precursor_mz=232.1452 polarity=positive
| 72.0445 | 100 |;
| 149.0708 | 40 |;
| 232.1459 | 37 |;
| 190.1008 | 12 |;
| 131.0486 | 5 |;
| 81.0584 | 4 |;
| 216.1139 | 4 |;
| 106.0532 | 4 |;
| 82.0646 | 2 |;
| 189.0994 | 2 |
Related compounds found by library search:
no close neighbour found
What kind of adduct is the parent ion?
[M+H-H2O]+
Formula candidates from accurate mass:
C13H19N3O2 (+3.1 ppm), C11H24NO3P (-3.6 ppm), C12H24ClNO2 (-4.3 ppm), C8H20ClN7 (+6.5 ppm); 5 CHNOPSFCl formulas within 10 ppm
Formula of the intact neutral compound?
C13H19N3O2
What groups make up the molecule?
amide; pyridine
Structure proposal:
CC(C)CC(=O)Nc1ccc(C(=O)N(C)C)cn1
Annotated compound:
N,N-dimethyl-6-(3-methylbutanamido)pyridine-3-carboxamide
Instrument:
Bruker timsTOF Pro 2
Which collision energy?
stepped 20/40/60 eV
CCS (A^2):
160.4
